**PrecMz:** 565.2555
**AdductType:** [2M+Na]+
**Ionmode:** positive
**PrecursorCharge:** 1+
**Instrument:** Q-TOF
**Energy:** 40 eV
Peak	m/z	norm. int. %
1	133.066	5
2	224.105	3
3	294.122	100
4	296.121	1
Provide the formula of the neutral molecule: C15H17N3O2. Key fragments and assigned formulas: 294.122 C15H17N3NaO2+; 133.066 C9H9O+. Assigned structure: Cc1cc(C)cc(C(=O)NC(c2ncon2)C2CC2)c1.
